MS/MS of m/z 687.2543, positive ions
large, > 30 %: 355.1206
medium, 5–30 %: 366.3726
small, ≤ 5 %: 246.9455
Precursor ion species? [2M+Na]+. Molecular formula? C18H18F2N2O2. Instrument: Bruker timsTOF Pro 2. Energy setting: 40 eV. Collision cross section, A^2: 245.3.
